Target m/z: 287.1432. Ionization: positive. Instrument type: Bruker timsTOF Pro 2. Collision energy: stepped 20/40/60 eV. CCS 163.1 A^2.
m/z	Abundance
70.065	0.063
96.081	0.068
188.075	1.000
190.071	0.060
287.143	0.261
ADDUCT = [M+H]+
NEUTRAL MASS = 286.1351
PRECURSOR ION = C13H23N2O3S+
FRAGMENTS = 188.075 C8H14NO2S+, 96.081 C6H10N+, 70.065 C4H8N+
DIAGNOSTIC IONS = 70.065 = pyrrolinium (proline/pyrrolidine immonium)
FORMULA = C13H22N2O3S
RDBE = 4
GROUPS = amide, tertiary amine, pyrrolidine
SMILES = O=C(C1CCCN1C1CCS(=O)(=O)C1)N1CCCC1
